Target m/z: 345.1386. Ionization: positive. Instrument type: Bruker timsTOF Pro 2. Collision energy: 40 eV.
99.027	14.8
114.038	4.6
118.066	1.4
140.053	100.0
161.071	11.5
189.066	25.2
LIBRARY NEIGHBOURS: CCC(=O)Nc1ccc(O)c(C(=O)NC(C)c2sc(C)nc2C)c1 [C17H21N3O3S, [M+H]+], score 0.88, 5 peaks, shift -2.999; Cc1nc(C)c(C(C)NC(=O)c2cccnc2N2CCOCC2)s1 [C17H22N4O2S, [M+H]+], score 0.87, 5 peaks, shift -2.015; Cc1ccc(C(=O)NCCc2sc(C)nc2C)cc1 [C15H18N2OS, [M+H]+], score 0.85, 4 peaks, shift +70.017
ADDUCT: [M+H]+
NEUTRAL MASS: 344.1307
CANDIDATE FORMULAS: C12H24O11 (-1.6 ppm), C17H20N4O2S (+1.8 ppm), C14H24N4O2S2 (-8.0 ppm), C16H25Cl2F3 (+8.1 ppm); 72 CHNOPSFCl formulas within 10 ppm
FORMULA: C17H20N4O2S
PRECURSOR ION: C17H21N4O2S+
FRAGMENTS: 189.066 C10H9N2O2+; 161.071 C9H9N2O+; 140.053 C7H10NS+; 114.038 C5H8NS+
SMILES: Cc1nc(C)c(C(C)NC(=O)c2cccc(N3CCNC3=O)c2)s1
